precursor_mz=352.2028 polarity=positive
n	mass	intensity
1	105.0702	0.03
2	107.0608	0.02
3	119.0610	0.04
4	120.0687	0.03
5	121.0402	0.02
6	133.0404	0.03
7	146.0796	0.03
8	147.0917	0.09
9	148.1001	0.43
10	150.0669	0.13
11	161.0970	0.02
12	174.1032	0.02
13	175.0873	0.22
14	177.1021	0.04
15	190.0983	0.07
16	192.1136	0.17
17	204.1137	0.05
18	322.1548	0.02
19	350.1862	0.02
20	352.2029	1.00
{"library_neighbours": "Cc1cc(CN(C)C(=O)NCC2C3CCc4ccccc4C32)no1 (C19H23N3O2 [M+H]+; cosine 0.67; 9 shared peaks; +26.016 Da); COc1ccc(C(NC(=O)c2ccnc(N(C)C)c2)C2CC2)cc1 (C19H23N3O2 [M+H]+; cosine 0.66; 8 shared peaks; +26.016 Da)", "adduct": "[M+H]+", "candidate_formulas": "C21H25N3O2 (+2.4 ppm), C15H27F2N3O4 (-4.1 ppm), C18H26F5N (-8.6 ppm), C11H29N9S2 (-9.1 ppm); 31 CHNOPSFCl formulas within 10 ppm", "formula": "C21H25N3O2", "precursor_ion": "C21H26N3O2+", "fragments": "192.1136 C10H14N3O+; 175.0873 C10H11N2O+; 150.0669 C7H8N3O+; 148.1001 C9H12N2+; 147.0917 C9H11N2+", "smiles": "COc1ccccc1C1(CNC(=O)c2ccc(N3CCCC3)nc2)CC1", "instrument": "Bruker timsTOF Pro 2", "collision_energy": "stepped 20/40/60 eV", "ccs": "194.5"}
